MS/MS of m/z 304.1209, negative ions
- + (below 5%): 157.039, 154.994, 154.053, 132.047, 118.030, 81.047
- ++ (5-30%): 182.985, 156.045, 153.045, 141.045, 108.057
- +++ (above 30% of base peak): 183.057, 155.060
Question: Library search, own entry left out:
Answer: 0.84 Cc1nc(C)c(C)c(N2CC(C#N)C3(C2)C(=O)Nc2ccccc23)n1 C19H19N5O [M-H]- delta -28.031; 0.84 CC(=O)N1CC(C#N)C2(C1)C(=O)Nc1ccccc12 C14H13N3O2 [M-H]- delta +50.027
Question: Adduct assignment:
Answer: [M-H]-
Question: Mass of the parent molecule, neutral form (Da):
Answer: 305.1277
Question: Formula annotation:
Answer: C17H15N5O
Question: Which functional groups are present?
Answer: lactam, nitrile, benzene ring, pyrrolidine, pyrimidine
Question: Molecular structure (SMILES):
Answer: Cc1ccnc(N2CC(C#N)C3(C2)C(=O)Nc2ccccc23)n1
Question: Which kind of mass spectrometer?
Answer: Bruker timsTOF Pro 2
Question: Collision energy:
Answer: 60 eV
Question: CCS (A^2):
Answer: 174.9
